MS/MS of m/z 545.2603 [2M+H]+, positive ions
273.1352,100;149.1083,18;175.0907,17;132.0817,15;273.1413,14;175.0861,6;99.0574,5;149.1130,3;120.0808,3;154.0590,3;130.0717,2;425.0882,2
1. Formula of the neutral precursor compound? C14H16N4O2
2. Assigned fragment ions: 273.1352 C14H17N4O2+, 149.1083 C9H13N2+, 132.0817 C9H10N+
3. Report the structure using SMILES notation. Cc1cc(NC(=O)N2CCCC2c2cccnc2)no1
4. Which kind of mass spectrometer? Bruker timsTOF Pro 2
5. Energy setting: 20/40/60 eV combined
